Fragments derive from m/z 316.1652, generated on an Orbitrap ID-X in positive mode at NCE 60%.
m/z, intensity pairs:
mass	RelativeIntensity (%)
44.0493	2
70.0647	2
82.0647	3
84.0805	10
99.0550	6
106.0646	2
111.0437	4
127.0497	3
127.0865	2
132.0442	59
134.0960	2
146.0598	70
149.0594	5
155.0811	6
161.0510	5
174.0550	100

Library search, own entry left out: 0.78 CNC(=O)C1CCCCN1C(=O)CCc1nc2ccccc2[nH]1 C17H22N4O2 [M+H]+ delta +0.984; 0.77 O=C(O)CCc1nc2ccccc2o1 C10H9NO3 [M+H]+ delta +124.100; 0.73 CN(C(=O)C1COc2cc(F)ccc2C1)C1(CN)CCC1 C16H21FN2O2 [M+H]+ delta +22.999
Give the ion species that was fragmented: [M+H]+
Monoisotopic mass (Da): 315.1583
Formula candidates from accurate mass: C14H25ClF3NO (+0.8 ppm), C17H21N3O3 (-1.2 ppm), C8H23FN7O3P (-1.5 ppm), C9H23ClFN7O2 (-2.1 ppm), C11H27Cl2N5O (-4.3 ppm); 17 CHNOPSFCl formulas within 5 ppm
Molecular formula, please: C17H21N3O3
Looking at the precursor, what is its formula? C17H22N3O3+
What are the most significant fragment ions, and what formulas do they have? 174.0550 C10H8NO2+; 146.0598 C9H8NO+; 132.0442 C8H6NO+
Diagnostic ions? 84.0805 = tetrahydropyridinium (piperidine type)
Proposed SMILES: N(C)C(=O)C1CCCCN1C(=O)CCc1nc2ccccc2o1
